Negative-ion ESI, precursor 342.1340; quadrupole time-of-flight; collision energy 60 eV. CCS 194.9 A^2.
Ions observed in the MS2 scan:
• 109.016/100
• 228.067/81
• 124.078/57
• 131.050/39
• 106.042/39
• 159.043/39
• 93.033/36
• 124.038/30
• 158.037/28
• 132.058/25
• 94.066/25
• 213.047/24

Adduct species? [M-H]-
Formula: C19H21NO5
Structure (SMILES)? c1(OC)cccc(C2CC2C(=O)N(C)Cc2cc(C(=O)O)c(C)o2)c1
